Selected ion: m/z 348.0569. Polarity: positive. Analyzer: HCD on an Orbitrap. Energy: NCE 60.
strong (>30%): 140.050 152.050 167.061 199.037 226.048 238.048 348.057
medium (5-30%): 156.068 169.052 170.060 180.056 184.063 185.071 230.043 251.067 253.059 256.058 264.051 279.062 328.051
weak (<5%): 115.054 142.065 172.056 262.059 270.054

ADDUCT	[M+H]+
CANDIDATE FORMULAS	C14H7F6N3O (+0.8 ppm), C14H16ClFNO4P (+1.9 ppm), C15H19Cl2NO2S (-5.0 ppm); 57 CHNOPSFCl formulas within 5 ppm
FORMULA	C14H7F6N3O
NEUTRAL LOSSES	FH (hydrogen fluoride) to 328.051
CLASS	Organoheterocyclic compounds > Pyridines and derivatives > Phenylpyridines
GROUPS	benzene ring, pyridine, trifluoromethyl
SMILES	c1cc(-c2ccc(OC(F)(F)F)cc2)cn2c(C(F)(F)F)nnc12
